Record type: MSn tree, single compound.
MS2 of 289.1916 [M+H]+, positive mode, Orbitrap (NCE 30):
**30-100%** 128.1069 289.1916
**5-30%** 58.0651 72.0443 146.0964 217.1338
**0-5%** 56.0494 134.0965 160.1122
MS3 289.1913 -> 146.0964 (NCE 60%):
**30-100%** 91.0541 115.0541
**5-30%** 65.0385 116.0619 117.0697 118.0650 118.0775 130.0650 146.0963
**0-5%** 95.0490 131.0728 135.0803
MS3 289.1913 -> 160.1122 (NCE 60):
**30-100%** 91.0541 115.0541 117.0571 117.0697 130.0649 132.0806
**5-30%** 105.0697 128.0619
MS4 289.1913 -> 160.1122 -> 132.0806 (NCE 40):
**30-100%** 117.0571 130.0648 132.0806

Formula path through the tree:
C17H25N2O2+ -(C7H13NO2)-> C10H12N+
{"formula": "C17H24N2O2", "smiles": "CC1(C)COCCN1CC(=O)Nc1ccc2c(c1)CCC2"}
